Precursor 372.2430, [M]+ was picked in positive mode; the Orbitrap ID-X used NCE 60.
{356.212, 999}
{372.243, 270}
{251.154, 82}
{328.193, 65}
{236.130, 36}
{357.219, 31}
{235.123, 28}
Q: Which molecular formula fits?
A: C25H30N3+
Q: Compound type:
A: Diphenylmethanes
Q: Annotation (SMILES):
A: CN(C)c1ccc(C(=C2C=CC(=[N+](C)C)C=C2)c2ccc(N(C)C)cc2)cc1
Q: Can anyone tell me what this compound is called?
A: Gentian violet cation
